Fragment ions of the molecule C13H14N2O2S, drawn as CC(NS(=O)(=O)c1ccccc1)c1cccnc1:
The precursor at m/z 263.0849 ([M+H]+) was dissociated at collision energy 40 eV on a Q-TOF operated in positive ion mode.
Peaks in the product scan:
peak_mz = np.array([107.061,106.066,79.042,121.077,80.050,77.039,78.035,263.086])
I = np.array([1.00,0.47,0.43,0.25,0.20,0.07,0.04,0.02])
CCS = 161.3
